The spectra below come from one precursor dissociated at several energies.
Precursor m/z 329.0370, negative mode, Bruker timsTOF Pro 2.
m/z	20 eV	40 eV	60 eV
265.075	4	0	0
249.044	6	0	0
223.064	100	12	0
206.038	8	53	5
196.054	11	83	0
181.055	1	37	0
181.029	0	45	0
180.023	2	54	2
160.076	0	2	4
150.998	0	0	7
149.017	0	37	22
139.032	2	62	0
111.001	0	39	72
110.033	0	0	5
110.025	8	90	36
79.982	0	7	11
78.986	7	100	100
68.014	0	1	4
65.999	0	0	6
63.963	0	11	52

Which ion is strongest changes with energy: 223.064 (C11H12ClN2O-) at the low end, 78.986 (CH3O2S-) at the high end.
Ionized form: [M-H]-. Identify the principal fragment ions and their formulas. 223.064 C11H12ClN2O-; 206.038 C11H9ClNO-; 196.054 C10H11ClNO-; 180.023 C9H7ClNO-; 139.032 C8H8Cl-; 111.001 C6H4Cl-; 110.025 C5H4NO2-; 78.986 CH3O2S-. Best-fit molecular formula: C13H15ClN2O4S. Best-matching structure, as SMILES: CN(Cc1ccc(Cl)cc1)C(=O)C1CS(=O)(=O)CC(=O)N1.
